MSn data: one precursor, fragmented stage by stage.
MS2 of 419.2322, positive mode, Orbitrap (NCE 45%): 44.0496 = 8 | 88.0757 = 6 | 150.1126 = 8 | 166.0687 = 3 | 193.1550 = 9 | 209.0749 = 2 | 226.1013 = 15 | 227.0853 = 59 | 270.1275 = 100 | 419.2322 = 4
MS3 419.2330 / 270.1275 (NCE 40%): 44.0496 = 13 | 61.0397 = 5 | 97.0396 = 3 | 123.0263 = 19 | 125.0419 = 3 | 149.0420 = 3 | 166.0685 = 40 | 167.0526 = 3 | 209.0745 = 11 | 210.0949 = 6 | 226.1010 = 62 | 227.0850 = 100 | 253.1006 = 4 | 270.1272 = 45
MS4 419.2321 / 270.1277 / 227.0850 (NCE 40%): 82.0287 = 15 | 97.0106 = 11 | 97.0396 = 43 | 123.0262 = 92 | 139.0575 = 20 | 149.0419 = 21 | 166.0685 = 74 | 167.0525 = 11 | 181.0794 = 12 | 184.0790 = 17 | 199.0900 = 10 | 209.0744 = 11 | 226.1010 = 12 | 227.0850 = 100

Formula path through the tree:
C18H35N4O5S+, minus C6H15NO3 gives C12H20N3O2S+, minus C2H5N gives C10H15N2O2S+
Which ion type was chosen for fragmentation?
[M+H]+
What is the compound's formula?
C18H34N4O5S
Which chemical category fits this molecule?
Organoheterocyclic compounds / Biotin and derivatives
What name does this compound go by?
Biotin-PEG3-Amine
Annotation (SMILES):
NCCOCCOCCOCCNC(=O)CCCCC1SCC2NC(=O)NC21
